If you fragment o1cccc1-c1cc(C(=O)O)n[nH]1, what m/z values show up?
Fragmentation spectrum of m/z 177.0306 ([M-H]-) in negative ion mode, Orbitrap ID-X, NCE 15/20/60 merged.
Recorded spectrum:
mz,intensity
40.019,11
41.003,3
50.003,5
64.019,6
65.014,11
67.018,3
92.014,23
133.040,100
177.030,7
